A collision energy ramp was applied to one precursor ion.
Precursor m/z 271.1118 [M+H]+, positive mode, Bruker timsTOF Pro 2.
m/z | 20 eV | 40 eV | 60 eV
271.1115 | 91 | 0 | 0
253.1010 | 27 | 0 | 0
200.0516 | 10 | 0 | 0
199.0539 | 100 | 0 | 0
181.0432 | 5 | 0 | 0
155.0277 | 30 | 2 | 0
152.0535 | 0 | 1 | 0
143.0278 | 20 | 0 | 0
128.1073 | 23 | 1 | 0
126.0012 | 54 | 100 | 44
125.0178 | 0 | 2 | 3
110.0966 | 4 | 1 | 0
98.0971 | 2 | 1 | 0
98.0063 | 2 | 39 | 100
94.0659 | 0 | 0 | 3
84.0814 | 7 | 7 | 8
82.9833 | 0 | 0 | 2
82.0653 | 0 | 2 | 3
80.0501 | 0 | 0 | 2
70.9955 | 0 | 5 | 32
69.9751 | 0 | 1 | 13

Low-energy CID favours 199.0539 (C8H11N2O2S+), whereas high-energy CID favours 98.0063 (C4H4NS+).
Q: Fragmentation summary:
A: 253.1010 C12H17N2O2S+, 199.0539 C8H11N2O2S+, 155.0277 C6H7N2OS+, 143.0278 C5H7N2OS+, 128.1073 C7H14NO+, 126.0012 C5H4NOS+, 98.0063 C4H4NS+
Q: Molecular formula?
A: C12H18N2O3S
Q: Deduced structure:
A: c1(C)cc(C(=O)N2CC(CO)OC(C)(C)C2)ns1
Q: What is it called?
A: [6,6-dimethyl-4-(5-methyl-1,2-thiazole-3-carbonyl)morpholin-2-yl]methanol
